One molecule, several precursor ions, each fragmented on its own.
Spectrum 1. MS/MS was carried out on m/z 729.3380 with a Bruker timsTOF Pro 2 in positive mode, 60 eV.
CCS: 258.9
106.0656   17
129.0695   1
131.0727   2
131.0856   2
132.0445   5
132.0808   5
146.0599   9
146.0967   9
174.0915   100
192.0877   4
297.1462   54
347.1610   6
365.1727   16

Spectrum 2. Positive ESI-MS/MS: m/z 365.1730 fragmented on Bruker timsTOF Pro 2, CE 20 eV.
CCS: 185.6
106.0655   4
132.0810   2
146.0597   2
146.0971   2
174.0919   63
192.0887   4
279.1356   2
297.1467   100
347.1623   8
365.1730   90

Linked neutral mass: 364.1654 from 729.3380 as [2M+H]+, 364.1657 from 365.1730 as [M+H]+
- Which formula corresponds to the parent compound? C19H20N6O2
- Assign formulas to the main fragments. from the [2M+H]+ precursor, 365.1727 C19H21N6O2+, 297.1462 C15H17N6O+, 174.0915 C11H12NO+, 146.0967 C10H12N+, 106.0656 C7H8N+
- Best-matching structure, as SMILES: Cc1cc(C)n2nc(C(=O)NCc3cccc(NC(=O)C4CC4)c3)nc2n1
